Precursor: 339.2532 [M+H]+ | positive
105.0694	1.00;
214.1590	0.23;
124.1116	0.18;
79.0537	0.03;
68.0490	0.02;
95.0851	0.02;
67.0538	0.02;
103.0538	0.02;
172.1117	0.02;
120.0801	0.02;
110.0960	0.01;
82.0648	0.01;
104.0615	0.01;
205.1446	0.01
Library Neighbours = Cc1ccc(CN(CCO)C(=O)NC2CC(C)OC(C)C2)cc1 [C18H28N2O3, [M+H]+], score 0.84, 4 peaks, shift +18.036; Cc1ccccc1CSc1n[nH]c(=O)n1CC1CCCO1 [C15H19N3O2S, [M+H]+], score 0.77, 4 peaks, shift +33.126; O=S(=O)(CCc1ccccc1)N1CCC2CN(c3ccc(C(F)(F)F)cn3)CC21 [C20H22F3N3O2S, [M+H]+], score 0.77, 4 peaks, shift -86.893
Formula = C21H30N4
Fragments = 214.1590 C15H20N+; 124.1116 C8H14N+; 105.0694 C8H9+
Smiles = C1C2CCC(CC1n1cc(C(C)(C)C)nn1)N2CCc1ccccc1
Instrument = Orbitrap ID-X
Collision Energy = NCE 60%
